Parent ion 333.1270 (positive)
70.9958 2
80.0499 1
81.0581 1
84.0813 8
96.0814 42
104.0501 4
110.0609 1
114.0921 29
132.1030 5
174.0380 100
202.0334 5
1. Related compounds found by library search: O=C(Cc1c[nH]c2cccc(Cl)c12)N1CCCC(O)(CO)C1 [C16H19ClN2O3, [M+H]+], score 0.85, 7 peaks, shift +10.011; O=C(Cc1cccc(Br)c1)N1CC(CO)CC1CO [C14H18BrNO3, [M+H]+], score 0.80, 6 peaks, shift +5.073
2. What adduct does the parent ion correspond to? [M+H]+
3. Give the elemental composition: C17H20N2O3S
4. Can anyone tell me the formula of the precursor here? C17H21N2O3S+
5. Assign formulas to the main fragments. 202.0334 C11H8NOS+, 174.0380 C10H8NS+, 114.0921 C6H12NO+, 96.0814 C6H10N+, 84.0813 C5H10N+
6. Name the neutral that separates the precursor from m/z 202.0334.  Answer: C6H13NO2
7. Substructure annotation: amide, alcohol, benzene ring, piperidine, thiazole
8. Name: 1-[3-hydroxy-3-(hydroxymethyl)piperidin-1-yl]-2-(2-phenyl-1,3-thiazol-4-yl)ethan-1-one
9. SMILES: C1CCN(C(=O)Cc2csc(-c3ccccc3)n2)CC1(O)CO
10. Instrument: Bruker timsTOF Pro 2
11. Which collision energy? 40 eV
12. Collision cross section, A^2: 179.3
